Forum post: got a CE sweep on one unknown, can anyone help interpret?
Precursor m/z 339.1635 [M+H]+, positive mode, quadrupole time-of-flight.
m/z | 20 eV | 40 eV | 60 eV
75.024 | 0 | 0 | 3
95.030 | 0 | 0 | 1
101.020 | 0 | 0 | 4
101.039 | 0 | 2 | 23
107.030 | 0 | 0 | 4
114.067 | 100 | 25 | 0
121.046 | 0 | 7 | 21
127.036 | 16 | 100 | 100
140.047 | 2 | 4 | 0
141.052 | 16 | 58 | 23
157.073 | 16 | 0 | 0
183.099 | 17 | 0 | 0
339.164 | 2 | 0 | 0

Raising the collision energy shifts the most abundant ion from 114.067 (C4H8N3O+) to 127.036 (C7H5F2+).
{"fragments": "183.099 C11H13F2+; 157.073 C5H9N4O2+; 127.036 C7H5F2+; 114.067 C4H8N3O+", "formula": "C16H20F2N4O2", "smiles": "N(Cc1noc(C)n1)C(=O)NC(c1ccc(F)cc1F)C(C)(C)C"}
